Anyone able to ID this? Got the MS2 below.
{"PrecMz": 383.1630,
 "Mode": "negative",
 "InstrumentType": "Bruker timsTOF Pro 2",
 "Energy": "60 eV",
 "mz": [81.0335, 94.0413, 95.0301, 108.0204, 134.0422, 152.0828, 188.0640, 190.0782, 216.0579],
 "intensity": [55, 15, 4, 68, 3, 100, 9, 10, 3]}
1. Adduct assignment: [M-H]-
2. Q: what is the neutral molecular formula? C19H21FN6O2
3. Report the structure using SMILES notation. c1cc(Cn2nccc2NC(=O)Cn2nc3n(c2=O)CCCCC3)ccc1F
